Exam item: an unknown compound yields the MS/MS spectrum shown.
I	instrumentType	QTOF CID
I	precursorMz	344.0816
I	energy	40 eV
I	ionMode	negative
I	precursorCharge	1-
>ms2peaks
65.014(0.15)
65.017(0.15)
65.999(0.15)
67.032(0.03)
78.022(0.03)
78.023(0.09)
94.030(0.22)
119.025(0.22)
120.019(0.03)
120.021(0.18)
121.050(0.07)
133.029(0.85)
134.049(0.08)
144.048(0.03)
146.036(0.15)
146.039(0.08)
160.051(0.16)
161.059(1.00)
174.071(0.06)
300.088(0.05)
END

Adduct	[M-H]-
Formula	C17H16ClN3O3
Smiles	CC(c1ccccc1Cl)N(C(=O)c1cnc(C(=O)O)cn1)C1CC1
